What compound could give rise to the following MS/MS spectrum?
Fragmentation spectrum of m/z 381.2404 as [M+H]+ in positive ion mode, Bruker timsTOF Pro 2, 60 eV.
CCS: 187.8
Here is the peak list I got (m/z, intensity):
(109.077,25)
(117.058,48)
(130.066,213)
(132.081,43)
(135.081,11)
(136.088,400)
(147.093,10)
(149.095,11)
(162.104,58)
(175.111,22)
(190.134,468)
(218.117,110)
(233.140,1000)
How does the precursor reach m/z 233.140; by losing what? C9H12N2
Which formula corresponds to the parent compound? C21H28N6O
IHD? 11
Deduced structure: CCc1cc(N2CCC(NC(=O)N3CCCC3c3ccncc3)CC2)ncn1
